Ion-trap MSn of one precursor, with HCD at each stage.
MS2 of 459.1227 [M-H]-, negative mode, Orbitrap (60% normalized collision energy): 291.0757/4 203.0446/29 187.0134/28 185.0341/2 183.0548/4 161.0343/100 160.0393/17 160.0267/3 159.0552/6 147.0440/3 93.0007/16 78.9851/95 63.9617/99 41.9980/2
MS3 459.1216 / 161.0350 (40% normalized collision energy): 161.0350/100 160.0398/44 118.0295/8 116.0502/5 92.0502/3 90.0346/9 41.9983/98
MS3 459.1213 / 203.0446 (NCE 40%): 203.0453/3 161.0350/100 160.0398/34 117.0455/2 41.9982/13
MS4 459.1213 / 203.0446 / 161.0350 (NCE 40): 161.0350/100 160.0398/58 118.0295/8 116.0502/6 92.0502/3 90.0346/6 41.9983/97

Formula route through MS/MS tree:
C22H23N2O7S-, minus C14H18O5S gives C8H5N2O2-
C22H23N2O7S-, minus C12H16O4S gives C10H7N2O3-, minus C2H2O gives C8H5N2O2-
{"formula": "C22H24N2O7S", "smiles": "c1ccc2c(c1NC(C)=O)C(=O)N(C(CS(C)(=O)=O)c1ccc(OC)c(OCC)c1)C2=O", "name": "Apremilast"}
